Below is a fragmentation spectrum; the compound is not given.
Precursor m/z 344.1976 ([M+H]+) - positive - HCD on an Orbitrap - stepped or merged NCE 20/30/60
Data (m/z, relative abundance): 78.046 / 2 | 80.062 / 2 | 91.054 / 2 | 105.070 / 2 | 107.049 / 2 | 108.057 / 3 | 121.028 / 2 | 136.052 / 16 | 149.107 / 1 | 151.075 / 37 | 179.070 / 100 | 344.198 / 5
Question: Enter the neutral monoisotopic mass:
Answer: 343.1896
Question: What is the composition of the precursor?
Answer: C19H26N3O3+
Question: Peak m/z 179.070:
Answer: C10H11O3+
Question: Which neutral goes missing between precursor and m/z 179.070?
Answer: C9H15N3
Question: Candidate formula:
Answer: C19H25N3O3
Question: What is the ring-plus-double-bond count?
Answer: 9
Question: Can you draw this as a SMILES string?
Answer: COc1cc(C)c(C(=O)N2CCCC2c2c(C)n[nH]c2C)cc1OC
